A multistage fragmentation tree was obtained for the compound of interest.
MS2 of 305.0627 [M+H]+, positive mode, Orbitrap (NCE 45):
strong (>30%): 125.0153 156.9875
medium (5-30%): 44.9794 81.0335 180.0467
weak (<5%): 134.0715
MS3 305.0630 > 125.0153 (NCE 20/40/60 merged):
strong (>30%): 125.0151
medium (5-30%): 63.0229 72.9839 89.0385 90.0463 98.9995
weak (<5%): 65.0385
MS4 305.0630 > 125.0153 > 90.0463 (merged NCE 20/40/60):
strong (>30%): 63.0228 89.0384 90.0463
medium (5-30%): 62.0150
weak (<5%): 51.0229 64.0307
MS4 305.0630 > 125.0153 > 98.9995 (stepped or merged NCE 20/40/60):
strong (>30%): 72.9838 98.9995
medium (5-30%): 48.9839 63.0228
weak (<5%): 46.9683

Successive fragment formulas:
C14H14ClN4S+ -(C7H8N4S)-> C7H6Cl+ -(Cl)-> C7H6+
C14H14ClN4S+ -(C7H8N4S)-> C7H6Cl+ -(C2H2)-> C5H4Cl+
- Which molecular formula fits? C14H13ClN4S
- Predicted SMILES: Cc1cc(C)n2c(SCc3ccccc3Cl)nnc2n1
- Substance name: 3-[(2-chlorobenzyl)thio]-5,7-dimethyl[1,2,4]triazolo[4,3-a]pyrimidine
